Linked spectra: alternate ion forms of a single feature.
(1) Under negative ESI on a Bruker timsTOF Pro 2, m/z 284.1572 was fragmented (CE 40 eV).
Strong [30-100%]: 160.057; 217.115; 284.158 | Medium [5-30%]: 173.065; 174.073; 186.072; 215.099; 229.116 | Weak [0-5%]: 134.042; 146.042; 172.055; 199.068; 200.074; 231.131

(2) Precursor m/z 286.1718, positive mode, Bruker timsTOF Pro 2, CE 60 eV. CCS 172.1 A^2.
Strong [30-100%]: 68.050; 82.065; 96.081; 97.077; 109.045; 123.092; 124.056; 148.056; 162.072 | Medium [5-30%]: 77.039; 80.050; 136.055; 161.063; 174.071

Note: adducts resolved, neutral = 285.1645 from 284.1572 as [M-H]-, 285.1645 from 286.1718 as [M+H]+.
- So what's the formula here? C17H20FN3
- Which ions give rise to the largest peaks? from the [M+H]+ precursor, 162.072 C10H9FN+, 148.056 C9H7FN+, 97.077 C5H9N2+, 96.081 C6H10N+, 68.050 C4H6N+
- What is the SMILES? N#CCCCN1CCC(c2c[nH]c3cc(F)ccc23)CC1
- What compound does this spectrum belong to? 4-[4-(6-fluoro-1H-indol-3-yl)piperidin-1-yl]butanenitrile
